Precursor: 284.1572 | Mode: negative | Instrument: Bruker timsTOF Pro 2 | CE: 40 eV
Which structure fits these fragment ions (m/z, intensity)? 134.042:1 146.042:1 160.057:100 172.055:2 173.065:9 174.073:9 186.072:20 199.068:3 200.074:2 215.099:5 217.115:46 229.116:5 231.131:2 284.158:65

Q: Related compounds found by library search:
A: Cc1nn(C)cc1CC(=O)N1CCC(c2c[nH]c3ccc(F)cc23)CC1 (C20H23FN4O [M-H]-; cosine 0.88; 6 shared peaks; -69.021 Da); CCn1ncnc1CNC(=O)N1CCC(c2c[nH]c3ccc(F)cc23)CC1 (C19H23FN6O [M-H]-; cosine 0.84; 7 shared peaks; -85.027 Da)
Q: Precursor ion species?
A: [M-H]-
Q: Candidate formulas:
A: C17H20FN3 (+1.2 ppm), C9H24FN5O2S (+3.5 ppm), C11H25ClFN3O2 (+8.9 ppm); 13 CHNOPSFCl formulas within 10 ppm
Q: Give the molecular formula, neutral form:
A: C17H20FN3
Q: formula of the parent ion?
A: C17H19FN3-
Q: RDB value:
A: 9
Q: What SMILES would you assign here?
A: N#CCCCN1CCC(c2c[nH]c3cc(F)ccc23)CC1
